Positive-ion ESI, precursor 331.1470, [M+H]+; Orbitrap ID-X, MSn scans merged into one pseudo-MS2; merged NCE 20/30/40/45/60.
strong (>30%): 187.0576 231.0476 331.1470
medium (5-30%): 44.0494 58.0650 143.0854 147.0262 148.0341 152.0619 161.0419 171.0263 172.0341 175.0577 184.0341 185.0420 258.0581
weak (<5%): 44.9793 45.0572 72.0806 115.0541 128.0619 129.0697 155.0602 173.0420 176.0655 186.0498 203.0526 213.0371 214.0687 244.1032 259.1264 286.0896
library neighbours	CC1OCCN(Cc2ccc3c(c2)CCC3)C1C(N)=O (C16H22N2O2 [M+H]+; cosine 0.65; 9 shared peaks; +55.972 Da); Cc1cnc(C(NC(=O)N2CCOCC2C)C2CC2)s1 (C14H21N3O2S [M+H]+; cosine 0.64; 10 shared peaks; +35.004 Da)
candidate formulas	C16H24FO4P (+0.3 ppm), C18H22N2O2S (-1.4 ppm), C16H16F2N6 (-2.2 ppm), C12H28Cl2N4S (-4.4 ppm), C9H21F2N6O3P (+5.0 ppm); 29 CHNOPSFCl formulas within 5 ppm
formula	C18H22N2O2S
fragments	231.0476 C13H11O2S+, 187.0576 C12H11S+, 171.0263 C11H7S+
diagnostic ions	58.0650 = dimethyliminium
rdbe	9
groups	ester; tertiary amine; nitrile; benzene ring; thiophene
name	ethyl 2-cyano-4-(dimethylamino)-2-(5-methyl-1-benzothien-3-yl)butanoate
smiles	CCOC(=O)C(C#N)(CCN(C)C)c1csc2ccc(C)cc12
